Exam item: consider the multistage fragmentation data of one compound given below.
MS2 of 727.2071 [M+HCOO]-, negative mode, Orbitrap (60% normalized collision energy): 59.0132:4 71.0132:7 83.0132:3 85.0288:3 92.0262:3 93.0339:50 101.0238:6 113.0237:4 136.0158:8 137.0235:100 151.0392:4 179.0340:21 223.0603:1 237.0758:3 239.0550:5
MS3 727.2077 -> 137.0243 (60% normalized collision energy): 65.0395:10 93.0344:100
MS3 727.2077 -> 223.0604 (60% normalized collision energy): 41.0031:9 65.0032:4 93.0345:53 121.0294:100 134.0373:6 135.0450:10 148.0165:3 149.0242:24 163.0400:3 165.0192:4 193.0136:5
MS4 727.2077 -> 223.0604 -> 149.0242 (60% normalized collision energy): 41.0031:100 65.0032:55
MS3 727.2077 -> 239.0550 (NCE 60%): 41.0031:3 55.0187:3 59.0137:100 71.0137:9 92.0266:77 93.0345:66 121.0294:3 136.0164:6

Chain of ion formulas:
C32H39O19- -(C25H34O16)-> C7H5O3-
C32H39O19- -(C21H28O14)-> C11H11O5- -(C3H6O2)-> C8H5O3-
C32H39O19- -(C21H28O13)-> C11H11O6-
- Composition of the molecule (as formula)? C31H38O17
- State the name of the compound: Tenuifoliside A
- Annotated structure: COc1cc(C=CC(=O)OC2C(O)C(CO)OC2(CO)OC2OC(COC(=O)c3ccc(O)cc3)C(O)C(O)C2O)cc(OC)c1OC
